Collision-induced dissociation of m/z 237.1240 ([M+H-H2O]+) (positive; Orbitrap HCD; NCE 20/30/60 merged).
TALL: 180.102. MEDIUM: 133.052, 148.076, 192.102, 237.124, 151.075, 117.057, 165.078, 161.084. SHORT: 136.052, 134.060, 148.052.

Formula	C12H18N2O4
Smiles	COc1ccc(OC)c(C(O)CNC(=O)CN)c1
Name	midodrine
